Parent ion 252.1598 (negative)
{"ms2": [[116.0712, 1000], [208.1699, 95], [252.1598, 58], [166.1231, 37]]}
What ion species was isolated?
[M-H]-
What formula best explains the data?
C14H23NO3
Fragmentation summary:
208.1699 C13H22NO-; 166.1231 C10H16NO-; 116.0712 C5H10NO2-
Mass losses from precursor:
CO2 (carbon dioxide) to 208.1699
Detected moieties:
carboxylic acid, amide
Which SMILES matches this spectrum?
CCC(C(=O)O)N(C)C(=O)CC1CC2CCC1C2
MS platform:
Orbitrap ID-X
Which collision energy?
NCE 30%
